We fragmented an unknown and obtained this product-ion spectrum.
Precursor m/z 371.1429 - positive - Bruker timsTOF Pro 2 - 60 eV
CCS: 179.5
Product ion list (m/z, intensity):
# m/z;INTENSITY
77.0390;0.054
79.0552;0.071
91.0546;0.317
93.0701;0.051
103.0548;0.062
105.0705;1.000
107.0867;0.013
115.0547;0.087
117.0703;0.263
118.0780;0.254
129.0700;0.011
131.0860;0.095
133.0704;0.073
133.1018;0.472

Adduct [M+H]+ -> M = 371.1429 - 1.0073 = 370.1356 Da
How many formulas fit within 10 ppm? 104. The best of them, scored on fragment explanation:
C13H22N8OS2 -0.5 ppm, 100%
C20H22N2O3S +1.4 ppm, 97%
C12H18N8O6 +1.9 ppm, 100%
In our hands C20H22N2O3S and C12H18N8O6 covered the product ions equally; we went with C20H22N2O3S (+1.4 ppm, RDBE 11).
Annotated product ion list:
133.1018 C10H13+, loss of C10H10N2O3S
118.0780 C9H10+, loss of C11H13N2O3S
117.0703 C9H9+, loss of C11H14N2O3S
105.0705 C8H9+, loss of C12H14N2O3S
91.0546 C7H7+, loss of C13H16N2O3S; benzyl/tropylium
Possible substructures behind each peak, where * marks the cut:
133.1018 *Cc1ccc(C(C)C)cc1
118.0780 *c1ccc(C(C)C)cc1
117.0703 *c1ccc(C(C)C)cc1
91.0546 *c1ccc(C)cc1
What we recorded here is 3-(4-methylphenyl)-5-({[4-(propan-2-yl)phenyl]methanesulfonyl}methyl)-1,2,4-oxadiazole, with formula C20H22N2O3S and SMILES Cc1ccc(-c2noc(CS(=O)(=O)Cc3ccc(C(C)C)cc3)n2)cc1.
